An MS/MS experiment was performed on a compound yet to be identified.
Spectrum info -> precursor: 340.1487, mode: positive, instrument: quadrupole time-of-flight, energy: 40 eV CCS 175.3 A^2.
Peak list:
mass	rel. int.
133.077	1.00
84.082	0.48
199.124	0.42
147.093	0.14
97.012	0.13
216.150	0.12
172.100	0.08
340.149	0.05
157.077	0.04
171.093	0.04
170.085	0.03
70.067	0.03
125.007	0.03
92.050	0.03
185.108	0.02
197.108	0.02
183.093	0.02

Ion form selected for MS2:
[M+H]+
Give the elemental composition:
C19H21N3OS
Inferred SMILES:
Cn1c(C2CCCCN2C(=O)Cc2cccs2)nc2ccccc21
